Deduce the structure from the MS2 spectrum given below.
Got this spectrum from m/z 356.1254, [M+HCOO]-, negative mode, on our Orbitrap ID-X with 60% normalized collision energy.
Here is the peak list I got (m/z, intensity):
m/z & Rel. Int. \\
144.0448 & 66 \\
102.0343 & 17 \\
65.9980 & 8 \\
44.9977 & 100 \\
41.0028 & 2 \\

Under [M+HCOO]-, neutral M equals 356.1254 - 44.9982 = 311.1272 Da.
Neutral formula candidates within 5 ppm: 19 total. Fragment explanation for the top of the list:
C17H17N3O3 +0.7 ppm, 100%
C15H19F2N3S +1.4 ppm, 100%
C10H17N9OS -1.5 ppm, 100%
C14H18FN3O4 -3.0 ppm, 100%
C12H18ClN7O +3.4 ppm, 100%
Candidate C17H17N3O3 preferred (+0.7 ppm, RDBE 11); candidates such as C15H19F2N3S achieve the same coverage only with more heteroatom kinds.
Peak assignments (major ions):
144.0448 C9H6NO-, loss of C9H12N2O4
65.9980 C3NO-, loss of C15H18N2O4
Give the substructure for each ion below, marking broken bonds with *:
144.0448 *c1cc(-c2ccccc2)on1
65.9980 *c1cc(*)on1
ID: Cc1noc(C)c1CC(=O)NCc1cc(-c2ccccc2)on1  FORMULA: C17H17N3O3
